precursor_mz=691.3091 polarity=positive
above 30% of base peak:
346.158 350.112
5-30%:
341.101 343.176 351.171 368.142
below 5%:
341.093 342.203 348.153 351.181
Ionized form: [2M+H]+. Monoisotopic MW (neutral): 345.1511. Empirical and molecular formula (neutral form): C18H23N3O2S. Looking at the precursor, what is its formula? C36H47N6O4S2+. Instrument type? Bruker timsTOF Pro 2. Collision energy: 20 eV. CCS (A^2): 244.6.
